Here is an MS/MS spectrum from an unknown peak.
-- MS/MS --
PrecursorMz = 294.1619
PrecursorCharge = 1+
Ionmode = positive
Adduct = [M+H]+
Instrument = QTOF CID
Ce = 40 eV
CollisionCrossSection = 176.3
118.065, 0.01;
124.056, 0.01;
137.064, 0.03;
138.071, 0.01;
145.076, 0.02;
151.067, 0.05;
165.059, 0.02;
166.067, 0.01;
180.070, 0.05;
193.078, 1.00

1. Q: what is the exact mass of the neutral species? 293.1540
2. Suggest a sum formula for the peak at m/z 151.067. C8H8FN2+
3. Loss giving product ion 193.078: C5H11NO
4. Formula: C15H20FN3O2
5. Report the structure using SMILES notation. CCC(C)NC(=O)CNc1cc2c(cc1F)NC(=O)CC2
